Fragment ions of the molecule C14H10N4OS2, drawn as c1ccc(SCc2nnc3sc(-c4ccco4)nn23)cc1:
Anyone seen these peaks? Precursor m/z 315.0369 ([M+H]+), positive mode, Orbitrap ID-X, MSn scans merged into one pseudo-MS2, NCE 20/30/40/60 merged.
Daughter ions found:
56.9793=20.3, 83.9900=100.0, 108.0315=15.6, 110.9897=10.8, 205.0176=81.1, 206.0256=15.0, 315.0368=36.9
